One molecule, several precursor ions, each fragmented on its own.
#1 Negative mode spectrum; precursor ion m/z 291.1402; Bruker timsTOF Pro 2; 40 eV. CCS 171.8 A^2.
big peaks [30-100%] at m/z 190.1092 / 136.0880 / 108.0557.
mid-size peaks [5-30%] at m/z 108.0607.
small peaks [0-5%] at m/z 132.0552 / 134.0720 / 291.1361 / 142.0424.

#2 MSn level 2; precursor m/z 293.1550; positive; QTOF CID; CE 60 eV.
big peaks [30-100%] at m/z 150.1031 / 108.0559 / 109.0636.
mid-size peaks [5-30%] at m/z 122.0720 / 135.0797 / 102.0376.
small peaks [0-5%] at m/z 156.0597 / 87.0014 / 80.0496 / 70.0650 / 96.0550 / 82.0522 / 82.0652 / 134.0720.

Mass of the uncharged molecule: 292.1475 from 291.1402 as [M-H]-, 292.1477 from 293.1550 as [M+H]+.
formula: C13H20N6S
fragments: from the [M-H]- precursor, 136.0880 C7H10N3-, 132.0552 C7H6N3-, 108.0557 C5H6N3-
smiles: CC(C)c1nsc(NCCc2nnc3n2CCCC3)n1
